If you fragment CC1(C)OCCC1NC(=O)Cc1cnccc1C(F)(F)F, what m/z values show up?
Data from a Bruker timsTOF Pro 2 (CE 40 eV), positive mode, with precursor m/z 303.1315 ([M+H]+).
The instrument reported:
81.071   20 (C6H9+)
98.097   59 (C6H12N+)
116.108   45 (C6H14NO+)
117.046   17
137.051   22
160.037   100 (C7H5F3N+)
161.045   28 (C7H6F3N+)
188.032   26 (C8H5F3NO+)
CCS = 160.7
